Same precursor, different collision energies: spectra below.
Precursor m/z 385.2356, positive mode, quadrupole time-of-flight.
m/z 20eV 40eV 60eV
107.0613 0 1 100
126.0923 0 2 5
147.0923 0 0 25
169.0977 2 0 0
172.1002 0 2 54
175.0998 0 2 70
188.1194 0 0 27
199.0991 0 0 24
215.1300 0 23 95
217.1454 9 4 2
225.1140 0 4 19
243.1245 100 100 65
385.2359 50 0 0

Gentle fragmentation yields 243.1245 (C13H15N4O+) as the main ion, while stronger fragmentation makes 107.0613 (C6H7N2+) the main ion.
- Adduct: [M+H]+
- Main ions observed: 243.1245 C13H15N4O+; 225.1140 C13H13N4+; 215.1300 C12H15N4+; 199.0991 C11H11N4+; 188.1194 C11H14N3+; 175.0998 C9H11N4+; 107.0613 C6H7N2+
- what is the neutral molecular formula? C20H28N6O2
- What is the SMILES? Cc1cc(C)nc(-n2cc(C(=O)N3CCCC(CC(N)=O)C3)c(C(C)C)n2)n1
- Proper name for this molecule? 2-{1-[1-(4,6-dimethylpyrimidin-2-yl)-3-(propan-2-yl)-1H-pyrazole-4-carbonyl]piperidin-3-yl}acetamide
